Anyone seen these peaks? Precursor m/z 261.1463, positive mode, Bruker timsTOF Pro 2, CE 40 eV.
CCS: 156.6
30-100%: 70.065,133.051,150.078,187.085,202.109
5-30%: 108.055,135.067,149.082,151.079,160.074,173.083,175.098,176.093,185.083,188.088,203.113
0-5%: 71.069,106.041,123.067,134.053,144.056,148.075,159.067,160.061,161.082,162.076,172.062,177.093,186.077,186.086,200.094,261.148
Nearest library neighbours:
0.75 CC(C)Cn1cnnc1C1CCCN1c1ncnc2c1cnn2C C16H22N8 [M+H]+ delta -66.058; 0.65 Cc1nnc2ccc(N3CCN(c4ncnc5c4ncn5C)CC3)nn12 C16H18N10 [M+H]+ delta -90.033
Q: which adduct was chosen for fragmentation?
[M+H]+
Neutral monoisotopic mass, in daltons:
260.1386
Elemental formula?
C12H16N6O
What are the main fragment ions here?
202.109 C10H12N5+, 176.093 C8H10N5+, 150.078 C6H8N5+, 133.051 C6H5N4+, 70.065 C4H8N+
Resolved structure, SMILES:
CC(=O)NC1CC(Nc2ncnc3c2ncn3C)C1
